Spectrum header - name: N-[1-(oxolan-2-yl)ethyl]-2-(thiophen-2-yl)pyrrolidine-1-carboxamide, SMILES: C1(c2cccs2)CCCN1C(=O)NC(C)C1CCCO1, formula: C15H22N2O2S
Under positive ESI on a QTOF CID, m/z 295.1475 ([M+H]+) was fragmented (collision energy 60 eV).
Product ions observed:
strong (>30%): 97.011 [C5H5S+] 103.054
medium (5-30%): 70.065 [C4H8N+] 77.038 91.054 104.062 135.027 [C8H7S+] 137.042 [C8H9S+]
CCS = 162.3
